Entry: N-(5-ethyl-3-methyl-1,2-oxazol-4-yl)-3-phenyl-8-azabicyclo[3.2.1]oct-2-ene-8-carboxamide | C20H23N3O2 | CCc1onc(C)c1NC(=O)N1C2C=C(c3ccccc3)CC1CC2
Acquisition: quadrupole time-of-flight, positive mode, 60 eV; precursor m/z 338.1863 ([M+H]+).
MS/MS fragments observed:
major (> 30 %)	91.0551 128.0627 141.0706
moderate (5–30 %)	154.0783 105.0706 115.0552 153.0709 127.0550 152.0631 143.0866 103.0551
minor (≤ 5 %)	167.0861 165.0704 77.0399 79.0555 123.0563
CCS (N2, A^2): 185.3
